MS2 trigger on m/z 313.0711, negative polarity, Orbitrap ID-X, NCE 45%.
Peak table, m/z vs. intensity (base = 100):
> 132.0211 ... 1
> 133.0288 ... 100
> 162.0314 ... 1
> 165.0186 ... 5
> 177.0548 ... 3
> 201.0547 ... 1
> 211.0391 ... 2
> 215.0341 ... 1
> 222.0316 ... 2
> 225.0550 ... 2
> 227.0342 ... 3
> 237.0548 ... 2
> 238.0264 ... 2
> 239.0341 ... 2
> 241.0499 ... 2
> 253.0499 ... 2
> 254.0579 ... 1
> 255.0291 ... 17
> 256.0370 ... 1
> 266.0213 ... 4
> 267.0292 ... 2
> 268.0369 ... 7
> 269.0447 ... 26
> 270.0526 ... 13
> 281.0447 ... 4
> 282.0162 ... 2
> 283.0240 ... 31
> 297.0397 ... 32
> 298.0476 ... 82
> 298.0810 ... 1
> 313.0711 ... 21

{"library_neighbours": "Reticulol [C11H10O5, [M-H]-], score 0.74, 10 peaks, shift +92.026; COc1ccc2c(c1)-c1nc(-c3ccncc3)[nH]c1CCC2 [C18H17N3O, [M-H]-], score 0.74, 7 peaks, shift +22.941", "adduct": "[M-H]-", "candidate_formulas": "C17H14O6 (-2.1 ppm), C8H16F2N6OS2 (-3.6 ppm), C7H15ClF4N4O3 (+4.8 ppm); 35 CHNOPSFCl formulas within 5 ppm", "formula": "C17H14O6", "fragments": "298.0476 C16H10O6-; 297.0397 C16H9O6-; 283.0240 C15H7O6-", "class": "Phenylpropanoids and polyketides > Flavonoids", "smiles": "COc1cc(OC)c2c(=O)cc(-c3ccc(O)c(O)c3)oc2c1", "name": "5,7-Dimethoxyluteolin"}
